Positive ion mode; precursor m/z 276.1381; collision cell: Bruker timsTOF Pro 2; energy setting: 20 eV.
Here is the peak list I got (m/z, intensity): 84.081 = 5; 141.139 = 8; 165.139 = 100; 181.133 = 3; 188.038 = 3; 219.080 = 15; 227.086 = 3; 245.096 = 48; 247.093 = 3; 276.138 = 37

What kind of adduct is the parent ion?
[M+H]+
Which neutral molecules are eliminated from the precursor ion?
CH5N (methylamine) to 245.096
Formula:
C11H21N3O3S
Annotation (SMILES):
CNS(=O)(=O)CC(=O)N(CC1CCCN1)C1CC1
